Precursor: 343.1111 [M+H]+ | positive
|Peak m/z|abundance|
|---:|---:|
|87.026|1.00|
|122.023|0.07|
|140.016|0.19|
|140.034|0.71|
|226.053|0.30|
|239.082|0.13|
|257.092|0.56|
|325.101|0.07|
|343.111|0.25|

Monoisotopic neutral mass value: 342.1038. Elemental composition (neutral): C18H18N2O3S. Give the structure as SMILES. C(C)(=O)c1cccc(NC(=O)c2cccnc2OC2CCSC2)c1. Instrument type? Orbitrap ID-X. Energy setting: NCE 20.
